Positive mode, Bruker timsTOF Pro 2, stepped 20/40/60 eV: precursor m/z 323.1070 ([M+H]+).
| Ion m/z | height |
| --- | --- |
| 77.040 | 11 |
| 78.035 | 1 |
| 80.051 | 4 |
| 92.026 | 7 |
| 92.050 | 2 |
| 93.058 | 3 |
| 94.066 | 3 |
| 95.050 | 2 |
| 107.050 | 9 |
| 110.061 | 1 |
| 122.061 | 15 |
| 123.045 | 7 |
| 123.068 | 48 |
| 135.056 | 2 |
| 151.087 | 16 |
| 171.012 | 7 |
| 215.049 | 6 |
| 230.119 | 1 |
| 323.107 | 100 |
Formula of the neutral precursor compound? C15H18N2O4S
Calc. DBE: 8
Annotation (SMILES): COc1ccc(S(=O)(=O)N(C)Cc2cc(OC)ccn2)cc1
